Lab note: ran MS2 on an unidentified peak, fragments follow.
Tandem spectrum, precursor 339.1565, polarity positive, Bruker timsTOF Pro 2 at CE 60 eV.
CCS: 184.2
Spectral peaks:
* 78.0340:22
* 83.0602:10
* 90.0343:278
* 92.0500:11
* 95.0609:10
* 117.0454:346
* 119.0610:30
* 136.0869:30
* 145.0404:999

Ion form [M+H]+; neutral M computed as 339.1565 - 1.0073 = 338.1492.
Formula: C17H18N6O2, +0.3 ppm, RDBE 12 (one of 52 candidates at 10 ppm).
So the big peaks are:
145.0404 C8H5N2O+, loss of C9H14N4O
119.0610 C7H7N2+, loss of C10H12N4O2
117.0454 C7H5N2+, loss of C10H14N4O2
90.0343 C6H4N+, loss of C11H15N5O2
Assign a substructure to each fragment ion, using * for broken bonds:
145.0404 *C(=O)c1cnn2ccccc12
119.0610 *c1cnn2ccccc12
117.0454 *c1cnn2ccccc12
Structure: c1(C2NC(=O)CCC2NC(=O)c2cnn3ccccc23)ccnn1C (C17H18N6O2).
